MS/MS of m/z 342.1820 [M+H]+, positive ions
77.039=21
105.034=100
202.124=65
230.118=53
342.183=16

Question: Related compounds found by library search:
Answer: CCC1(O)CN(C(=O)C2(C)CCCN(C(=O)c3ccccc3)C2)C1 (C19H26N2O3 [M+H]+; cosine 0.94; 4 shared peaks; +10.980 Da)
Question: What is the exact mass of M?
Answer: 341.1739
Question: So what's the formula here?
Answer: C19H23N3O3
Question: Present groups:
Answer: amide, benzene ring, piperidine
Question: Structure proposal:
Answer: CN(Cc1ccon1)C(=O)C1(C)CCCN(C(=O)c2ccccc2)C1
Question: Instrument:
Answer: Bruker timsTOF Pro 2
Question: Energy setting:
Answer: 20/40/60 eV combined
Question: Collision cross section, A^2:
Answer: 174.2
